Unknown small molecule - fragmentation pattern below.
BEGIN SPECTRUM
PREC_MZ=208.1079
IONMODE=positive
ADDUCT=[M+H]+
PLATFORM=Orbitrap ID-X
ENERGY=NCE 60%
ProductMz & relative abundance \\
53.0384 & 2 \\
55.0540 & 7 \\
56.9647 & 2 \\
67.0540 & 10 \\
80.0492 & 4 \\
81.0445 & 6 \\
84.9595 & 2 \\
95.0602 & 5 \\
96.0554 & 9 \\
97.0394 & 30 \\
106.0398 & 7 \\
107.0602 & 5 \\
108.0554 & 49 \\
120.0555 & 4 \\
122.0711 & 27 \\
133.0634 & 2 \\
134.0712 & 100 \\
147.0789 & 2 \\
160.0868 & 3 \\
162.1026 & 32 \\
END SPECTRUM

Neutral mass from [M+H]+: 208.1079 - 1.0073 = 207.1006 Da.
Mass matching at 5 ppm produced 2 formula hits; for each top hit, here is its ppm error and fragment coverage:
C10H13N3O2 -0.7 ppm, 99%
C5H14ClN7 +3.4 ppm, 6%
The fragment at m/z 134.0712 argues against C5H14ClN7, since only C10H13N3O2 gives a fit, namely C7H8N3+.
C10H13N3O2 explains the most fragment signal, so it is taken as the formula (-0.7 ppm, 6 rings plus double bonds).
Identify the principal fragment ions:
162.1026 C9H12N3+, loss of formic acid (or H2O + CO) (CH2O2)
134.0712 C7H8N3+, loss of C3H6O2
122.0711 C6H8N3+, loss of C4H6O2
108.0554 C5H6N3+, loss of C5H8O2
67.0540 C5H7+, loss of C5H7N3O2
Bond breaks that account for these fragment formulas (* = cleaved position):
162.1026 *C1CCCN(c2ncccn2)C1
This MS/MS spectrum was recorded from O=C(O)C1CCCN(c2ncccn2)C1, which has the formula C10H13N3O2.
